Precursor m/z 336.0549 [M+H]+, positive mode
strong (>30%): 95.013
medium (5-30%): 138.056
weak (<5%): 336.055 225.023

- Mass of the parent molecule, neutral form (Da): 335.0473
- Candidate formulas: C16H9N5O2S (-0.2 ppm), C8H10F5N5O2S (+0.3 ppm), C15H11ClFN3O3 (+1.0 ppm), C7H16F2N5O2PS2 (+7.5 ppm), C18H7F2N3O2 (-9.0 ppm); 89 CHNOPSFCl formulas within 10 ppm
- Molecular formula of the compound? C15H11ClFN3O3
- Substructure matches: amide; benzene ring; furan; aryl fluoride; aryl chloride
- Report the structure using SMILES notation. CC(NC(=O)c1ccoc1)c1nc(-c2cccc(Cl)c2F)no1
- Identify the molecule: N-{1-[3-(3-chloro-2-fluorophenyl)-1,2,4-oxadiazol-5-yl]ethyl}furan-3-carboxamide
- Instrument: Bruker timsTOF Pro 2
- Which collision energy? 20/40/60 eV combined
- CCS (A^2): 172.6
